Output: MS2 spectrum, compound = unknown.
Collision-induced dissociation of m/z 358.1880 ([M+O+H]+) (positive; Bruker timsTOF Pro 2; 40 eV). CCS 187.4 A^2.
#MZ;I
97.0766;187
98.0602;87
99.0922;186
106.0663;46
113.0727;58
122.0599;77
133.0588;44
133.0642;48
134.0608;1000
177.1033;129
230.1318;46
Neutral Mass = 341.1852
Precursor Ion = C18H24N5O3+
Fragments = 134.0608 C8H8NO+, 99.0922 C5H11N2+, 97.0766 C5H9N2+
Formula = C18H23N5O2
Rdbe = 10
Groups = amide, tertiary amine, pyridine, piperazine
Smiles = Cc1cnccc1CC(=O)N1CCN(C)C(c2nc(C3CC3)no2)C1
